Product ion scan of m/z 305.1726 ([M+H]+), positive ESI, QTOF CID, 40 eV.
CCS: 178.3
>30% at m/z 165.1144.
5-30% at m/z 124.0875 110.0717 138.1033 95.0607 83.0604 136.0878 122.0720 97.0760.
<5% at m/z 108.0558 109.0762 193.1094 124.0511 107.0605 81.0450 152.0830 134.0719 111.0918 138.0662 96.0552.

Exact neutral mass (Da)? 304.1648. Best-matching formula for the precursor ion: C14H21N6O2+. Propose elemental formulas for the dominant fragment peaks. 165.1144 C8H13N4+, 138.1033 C7H12N3+, 136.0878 C7H10N3+, 124.0875 C6H10N3+, 122.0720 C6H8N3+, 110.0717 C5H8N3+, 95.0607 C5H7N2+, 83.0604 C4H7N2+. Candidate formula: C14H20N6O2. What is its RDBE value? 8. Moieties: lactam; tertiary amine; piperazine; pyrazole. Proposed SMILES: O=C1CN(Cc2nc(CCC)no2)CCN1c1cnn(C)c1.
